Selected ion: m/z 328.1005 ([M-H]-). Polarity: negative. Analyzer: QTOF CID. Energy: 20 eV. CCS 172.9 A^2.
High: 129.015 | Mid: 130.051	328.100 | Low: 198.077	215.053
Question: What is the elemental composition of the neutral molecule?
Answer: C15H17F2NO5
Question: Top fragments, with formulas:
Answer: 130.051 C5H8NO3-; 129.015 C6H3F2O-
Question: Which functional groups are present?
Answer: carboxylic acid, amide, benzene ring, morpholine, aryl fluoride
Question: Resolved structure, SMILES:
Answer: O=C(O)C1COCCN1C(=O)CCCOc1ccc(F)cc1F
